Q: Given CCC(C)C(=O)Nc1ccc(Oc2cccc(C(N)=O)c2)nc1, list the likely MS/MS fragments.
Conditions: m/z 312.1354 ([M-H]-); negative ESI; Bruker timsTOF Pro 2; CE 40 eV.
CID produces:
135.021 ... 100 = C6H3N2O2-, 193.098 ... 19 = C10H13N2O2-, 108.034 ... 8 = C5H4N2O-, 228.079 ... 7 = C12H10N3O2-, 185.072 ... 5 = C11H9N2O-, 312.136 ... 5 = C17H18N3O3-, 192.091 ... 5 = C10H12N2O2-, 269.131 ... 4 = C16H17N2O2-, 107.025 ... 3 = C5H3N2O-
Collision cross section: 179.3
